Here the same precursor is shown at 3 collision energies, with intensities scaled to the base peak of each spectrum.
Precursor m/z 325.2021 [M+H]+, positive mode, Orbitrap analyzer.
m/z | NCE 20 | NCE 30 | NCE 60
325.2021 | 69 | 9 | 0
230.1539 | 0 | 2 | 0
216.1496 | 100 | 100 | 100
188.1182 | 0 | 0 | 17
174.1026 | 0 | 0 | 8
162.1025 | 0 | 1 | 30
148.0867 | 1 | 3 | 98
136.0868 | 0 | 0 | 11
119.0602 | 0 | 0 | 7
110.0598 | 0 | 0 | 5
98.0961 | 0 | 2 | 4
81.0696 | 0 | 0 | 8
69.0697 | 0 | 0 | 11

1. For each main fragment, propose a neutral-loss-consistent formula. 216.1496 C13H18N3+; 188.1182 C11H14N3+; 162.1025 C9H12N3+; 148.0867 C8H10N3+; 136.0868 C7H10N3+; 69.0697 C5H9+
2. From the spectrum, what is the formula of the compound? C19H24N4O
3. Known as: 2-[(1-{5H,6H,7H-cyclopenta[d]pyrimidin-4-yl}piperidin-4-yl)methoxy]-3-methylpyridine
4. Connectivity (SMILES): Cc1cccnc1OCC1CCN(c2ncnc3c2CCC3)CC1
